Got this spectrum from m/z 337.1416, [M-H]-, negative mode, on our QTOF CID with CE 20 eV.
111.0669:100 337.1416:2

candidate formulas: C17H18N6O2 (-0.7 ppm), C11H23ClF4N4O (-2.3 ppm), C13H26N2O6S (-6.7 ppm), C16H25ClF2O3 (+8.4 ppm); 51 CHNOPSFCl formulas within 10 ppm
formula: C17H18N6O2
precursor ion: C17H17N6O2-
rdbe: 12
smiles: CN(Cc1nnc[nH]1)C(=O)Nc1ccnc(OCc2ccccc2)c1
